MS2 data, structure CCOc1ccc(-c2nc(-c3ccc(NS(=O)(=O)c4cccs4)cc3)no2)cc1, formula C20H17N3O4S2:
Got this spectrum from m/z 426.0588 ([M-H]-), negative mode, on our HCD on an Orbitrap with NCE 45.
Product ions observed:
- Intense, above 30% of base peak: 146.9575, 276.9984
- Moderate, 5-30%: 82.9956, 213.0363
